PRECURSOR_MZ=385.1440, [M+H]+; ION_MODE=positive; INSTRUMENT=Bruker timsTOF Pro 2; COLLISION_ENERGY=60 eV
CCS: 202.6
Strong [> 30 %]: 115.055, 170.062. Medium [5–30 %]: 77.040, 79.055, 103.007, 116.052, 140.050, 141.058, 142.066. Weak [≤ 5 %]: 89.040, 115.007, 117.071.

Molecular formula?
C20H21ClN4O2
What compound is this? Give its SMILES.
N#CC1(c2ccc(C(=O)NC3CC(Cn4cc(Cl)cn4)CC3O)cc2)CC1
